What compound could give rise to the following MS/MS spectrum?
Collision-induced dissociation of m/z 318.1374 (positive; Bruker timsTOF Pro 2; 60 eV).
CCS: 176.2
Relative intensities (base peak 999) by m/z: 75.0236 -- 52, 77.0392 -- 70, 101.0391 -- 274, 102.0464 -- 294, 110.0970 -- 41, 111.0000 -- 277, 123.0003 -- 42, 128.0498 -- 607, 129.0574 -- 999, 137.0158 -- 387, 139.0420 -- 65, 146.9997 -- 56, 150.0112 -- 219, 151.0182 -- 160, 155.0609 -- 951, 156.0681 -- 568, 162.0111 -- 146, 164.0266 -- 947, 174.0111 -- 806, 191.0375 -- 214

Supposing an [M+H]+ ion, M works out to 318.1374 - 1.0073 = 317.1301 Da.
Elemental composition C17H20ClN3O (+2.0 ppm, RDBE 9), picked from 42 formulas within 10 ppm.
Fragment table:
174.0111 C10H5ClN+, loss of C7H16N2O
156.0681 C10H8N2+, loss of C7H13ClNO
155.0609 C10H7N2+, loss of C7H14ClNO
128.0498 C9H6N+, loss of C8H15ClN2O
111.0000 C6H4Cl+, loss of C11H17N3O
Structural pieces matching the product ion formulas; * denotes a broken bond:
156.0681 *Cc1c[nH]nc1-c1cccc(*)c1
155.0609 *Cc1c[nH]nc1-c1cccc(*)c1
111.0000 *c1cccc(Cl)c1
The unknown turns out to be 3-(3-chlorophenyl)-4-{[3-(oxolan-3-yl)azetidin-1-yl]methyl}-1H-pyrazole; its formula is C17H20ClN3O and its SMILES is Clc1cccc(-c2n[nH]cc2CN2CC(C3CCOC3)C2)c1.
